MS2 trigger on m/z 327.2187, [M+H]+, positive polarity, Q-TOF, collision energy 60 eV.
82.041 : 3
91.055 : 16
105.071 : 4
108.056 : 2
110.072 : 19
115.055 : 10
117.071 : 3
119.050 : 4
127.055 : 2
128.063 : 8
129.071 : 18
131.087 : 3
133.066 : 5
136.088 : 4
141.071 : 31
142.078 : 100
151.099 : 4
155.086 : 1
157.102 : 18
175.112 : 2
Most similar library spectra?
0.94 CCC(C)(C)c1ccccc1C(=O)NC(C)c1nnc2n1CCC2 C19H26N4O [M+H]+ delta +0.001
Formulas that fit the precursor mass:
C11H28ClFN8 (+1.5 ppm), C19H26N4O (+2.3 ppm), C15H31FO6 (+2.9 ppm), C9H27FN10S (-3.3 ppm), C19H34S2 (+3.8 ppm); 20 CHNOPSFCl formulas within 10 ppm
Determine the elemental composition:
C19H26N4O
Total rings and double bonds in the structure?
9
Does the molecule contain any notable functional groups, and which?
amide; benzene ring
Which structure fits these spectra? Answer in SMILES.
CC(NC(=O)c1ccccc1CC(C)(C)C)c1nnc2n1CCC2
So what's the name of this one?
2-(2,2-dimethylpropyl)-N-(1-{5H,6H,7H-pyrrolo[2,1-c][1,2,4]triazol-3-yl}ethyl)benzamide
